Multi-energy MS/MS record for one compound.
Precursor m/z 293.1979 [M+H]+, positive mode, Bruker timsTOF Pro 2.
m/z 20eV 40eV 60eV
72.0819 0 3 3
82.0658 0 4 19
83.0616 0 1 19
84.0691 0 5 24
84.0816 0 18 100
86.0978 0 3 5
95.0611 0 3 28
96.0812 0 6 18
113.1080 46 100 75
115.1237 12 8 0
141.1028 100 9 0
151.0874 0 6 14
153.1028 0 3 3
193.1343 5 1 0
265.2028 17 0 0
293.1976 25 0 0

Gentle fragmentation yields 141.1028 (C7H13N2O+) as the main ion, while stronger fragmentation makes 84.0816 (C5H10N+) the main ion.
Peak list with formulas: 265.2028 C14H25N4O+; 151.0874 C8H11N2O+; 141.1028 C7H13N2O+; 115.1237 C6H15N2+; 113.1080 C6H13N2+; 96.0812 C6H10N+; 95.0611 C5H7N2+; 84.0816 C5H10N+. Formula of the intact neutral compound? C15H24N4O2. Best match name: 3-ethyl-4-{[(2R,3S)-2-(1-methyl-1H-pyrazol-5-yl)oxolan-3-yl]methyl}piperazin-2-one. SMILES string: CCC1C(=O)NCCN1CC1CCOC1c1ccnn1C.
